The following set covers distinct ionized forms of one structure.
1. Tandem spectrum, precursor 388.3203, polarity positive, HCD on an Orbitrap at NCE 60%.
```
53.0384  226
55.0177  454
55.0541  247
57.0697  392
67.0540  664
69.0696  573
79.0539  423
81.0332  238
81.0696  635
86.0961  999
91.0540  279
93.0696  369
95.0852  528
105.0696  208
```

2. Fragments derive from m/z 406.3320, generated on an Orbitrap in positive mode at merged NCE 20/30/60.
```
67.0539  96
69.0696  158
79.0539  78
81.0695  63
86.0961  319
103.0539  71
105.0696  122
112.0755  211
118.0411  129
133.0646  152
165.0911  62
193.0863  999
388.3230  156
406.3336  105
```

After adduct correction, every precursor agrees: 405.3236 from 388.3203 as [M+H-H2O]+, 405.3247 from 406.3320 as [M+H]+.
Q: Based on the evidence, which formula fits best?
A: C25H43NO3
Q: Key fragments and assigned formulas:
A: from the [M+H]+ precursor, 133.0646 C9H9O+, 118.0411 C8H6O+, 112.0755 C6H10NO+, 86.0961 C5H12N+, 69.0696 C5H9+
Q: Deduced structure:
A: OOC(C=CCCCCC)CCCCCCCC=CC=CC(=O)N1CCCCC1
